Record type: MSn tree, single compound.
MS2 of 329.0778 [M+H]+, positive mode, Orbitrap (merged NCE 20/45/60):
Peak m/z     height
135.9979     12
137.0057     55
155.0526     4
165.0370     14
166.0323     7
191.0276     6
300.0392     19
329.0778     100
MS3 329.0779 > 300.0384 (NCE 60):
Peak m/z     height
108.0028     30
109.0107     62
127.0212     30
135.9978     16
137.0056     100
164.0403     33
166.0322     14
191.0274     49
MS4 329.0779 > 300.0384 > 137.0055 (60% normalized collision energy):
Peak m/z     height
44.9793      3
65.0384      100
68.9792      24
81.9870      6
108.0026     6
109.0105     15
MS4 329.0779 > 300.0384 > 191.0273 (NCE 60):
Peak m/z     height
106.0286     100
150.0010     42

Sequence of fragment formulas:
C17H17N2OS2+ -(C2H5)-> C15H12N2OS2+ -(C8H7N2S)-> C7H5OS+
C17H17N2OS2+ -(C2H5)-> C15H12N2OS2+ -(C6H5S)-> C9H7N2OS+
Q: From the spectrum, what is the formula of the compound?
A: C17H16N2OS2
Q: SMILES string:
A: CCSc1cccc(C(=O)Nc2ccc3nc(C)sc3c2)c1
